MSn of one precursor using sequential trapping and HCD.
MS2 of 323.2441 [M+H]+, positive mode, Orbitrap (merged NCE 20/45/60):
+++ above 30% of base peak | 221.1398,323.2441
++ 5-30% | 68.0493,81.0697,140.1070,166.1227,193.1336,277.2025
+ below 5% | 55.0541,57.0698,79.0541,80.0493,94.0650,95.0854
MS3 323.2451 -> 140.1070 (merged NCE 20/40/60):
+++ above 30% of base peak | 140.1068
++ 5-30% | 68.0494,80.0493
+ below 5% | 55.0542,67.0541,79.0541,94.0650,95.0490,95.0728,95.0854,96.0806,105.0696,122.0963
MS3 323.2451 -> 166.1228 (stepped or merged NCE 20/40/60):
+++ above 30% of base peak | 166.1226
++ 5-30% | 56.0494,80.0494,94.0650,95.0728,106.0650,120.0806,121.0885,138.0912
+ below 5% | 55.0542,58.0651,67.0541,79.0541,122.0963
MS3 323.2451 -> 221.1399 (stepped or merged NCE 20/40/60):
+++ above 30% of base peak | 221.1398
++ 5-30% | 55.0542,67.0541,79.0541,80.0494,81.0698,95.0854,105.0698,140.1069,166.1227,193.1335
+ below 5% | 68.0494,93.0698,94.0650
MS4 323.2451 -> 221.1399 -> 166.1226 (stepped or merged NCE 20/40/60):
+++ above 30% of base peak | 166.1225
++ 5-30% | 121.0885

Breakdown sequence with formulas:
C17H31N4O2+ -(C9H17N3O)-> C8H14NO+
C17H31N4O2+ -(C6H14O)-> C11H17N4O+ -(CHN3)-> C10H16NO+
Which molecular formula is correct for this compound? C17H30N4O2. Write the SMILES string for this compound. O(CC)Cc1nnc(N2CCC(C3CCOC3)C2)n1CC(C)C.
